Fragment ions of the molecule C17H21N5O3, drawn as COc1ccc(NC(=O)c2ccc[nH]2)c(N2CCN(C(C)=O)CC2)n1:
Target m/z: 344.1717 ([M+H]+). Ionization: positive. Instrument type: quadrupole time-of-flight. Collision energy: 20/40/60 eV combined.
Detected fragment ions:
mz	rel_int	ion
94.0302	0.32	C5H4NO+
151.0749	0.21
166.0983	0.19	C8H12N3O+
209.1409	0.32	C10H17N4O+
251.1510	1.00	C12H19N4O2+
277.1300	0.22	C13H17N4O3+
344.1729	0.52	C17H22N5O3+
